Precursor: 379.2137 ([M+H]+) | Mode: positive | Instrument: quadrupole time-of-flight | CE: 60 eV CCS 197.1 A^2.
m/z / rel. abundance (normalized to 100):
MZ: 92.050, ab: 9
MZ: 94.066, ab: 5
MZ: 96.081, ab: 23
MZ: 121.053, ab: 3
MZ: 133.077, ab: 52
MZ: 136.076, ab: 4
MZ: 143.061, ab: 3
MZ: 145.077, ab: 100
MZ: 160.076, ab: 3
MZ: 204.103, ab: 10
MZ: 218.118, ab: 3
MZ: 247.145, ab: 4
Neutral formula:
C22H26N4O2
List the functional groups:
amide; methoxy; tertiary amine; benzene ring; pyridine; piperidine; imidazole
Molecular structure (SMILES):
COc1ccccc1NC(=O)C1CCN(Cc2cnc3c(C)cccn23)CC1
Annotated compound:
N-(2-methoxyphenyl)-1-({8-methylimidazo[1,2-a]pyridin-3-yl}methyl)piperidine-4-carboxamide
